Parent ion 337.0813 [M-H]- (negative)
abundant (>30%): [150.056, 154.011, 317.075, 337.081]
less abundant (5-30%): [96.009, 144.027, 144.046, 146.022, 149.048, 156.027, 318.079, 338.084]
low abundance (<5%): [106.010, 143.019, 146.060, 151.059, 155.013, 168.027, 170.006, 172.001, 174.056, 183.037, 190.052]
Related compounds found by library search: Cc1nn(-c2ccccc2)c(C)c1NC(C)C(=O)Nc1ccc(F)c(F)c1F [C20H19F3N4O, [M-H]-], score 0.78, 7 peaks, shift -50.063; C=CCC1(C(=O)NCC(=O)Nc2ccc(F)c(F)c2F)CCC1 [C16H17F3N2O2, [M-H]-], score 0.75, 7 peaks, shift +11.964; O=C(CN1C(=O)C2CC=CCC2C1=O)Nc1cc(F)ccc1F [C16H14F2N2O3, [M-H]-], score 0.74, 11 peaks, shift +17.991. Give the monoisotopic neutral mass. 338.0878. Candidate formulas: C16H13F3N2O3 (+2.2 ppm), C21H16ClFO (+3.6 ppm), C11H14ClF3N6O (+4.7 ppm), C16H19ClN2O2S (+8.9 ppm), C16H19O6P (-9.9 ppm); 99 CHNOPSFCl formulas within 10 ppm. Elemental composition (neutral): C16H13F3N2O3. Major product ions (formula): 317.075 C16H11F2N2O3-; 156.027 C7H4F2NO-; 154.011 C7H2F2NO-; 150.056 C8H8NO2-; 149.048 C8H7NO2-; 146.022 C6H3F3N-; 144.046 C9H6NO-; 96.009 C4H2NO2-. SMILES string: O=C(CN1C(=O)C2CC=CCC2C1=O)Nc1ccc(F)c(F)c1F. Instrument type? Bruker timsTOF Pro 2. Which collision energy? 20/40/60 eV combined. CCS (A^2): 171.4.
